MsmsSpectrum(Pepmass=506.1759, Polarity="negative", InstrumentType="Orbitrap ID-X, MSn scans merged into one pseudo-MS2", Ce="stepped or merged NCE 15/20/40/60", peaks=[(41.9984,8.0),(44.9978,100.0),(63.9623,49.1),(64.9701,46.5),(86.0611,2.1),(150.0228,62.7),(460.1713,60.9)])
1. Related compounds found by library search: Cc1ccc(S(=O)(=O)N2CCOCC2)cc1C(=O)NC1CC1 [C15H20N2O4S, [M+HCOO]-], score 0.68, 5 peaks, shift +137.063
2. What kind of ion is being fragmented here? [M+HCOO]-
3. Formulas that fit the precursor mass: C17H29FN7O3PS (+0.6 ppm), C23H28FN3O4S (-1.6 ppm), C18H31N5O5S2 (+2.2 ppm); 110 CHNOPSFCl formulas within 5 ppm
4. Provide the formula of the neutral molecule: C23H28FN3O4S
5. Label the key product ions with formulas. 460.1713 C23H27FN3O4S-; 150.0228 C4H8NO3S-; 63.9623 O2S-
6. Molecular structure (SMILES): O=C(NCc1ccccc1CS(=O)(=O)N1CCOCC1)N1CCCC1c1ccc(F)cc1
